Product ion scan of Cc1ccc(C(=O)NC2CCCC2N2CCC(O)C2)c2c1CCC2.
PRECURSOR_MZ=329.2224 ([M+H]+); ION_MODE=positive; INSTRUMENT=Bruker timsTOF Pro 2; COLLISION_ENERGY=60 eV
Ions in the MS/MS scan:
91.0543|68 <C7H7+>, 105.0701|61 <C8H9+>, 115.0546|16 <C9H7+>, 116.0620|35 <C9H8+>, 129.0702|20 <C10H9+>, 131.0859|100 <C10H11+>, 133.1016|36 <C10H13+>, 159.0806|87 <C11H11O+>
Ion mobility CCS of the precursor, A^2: 185.7
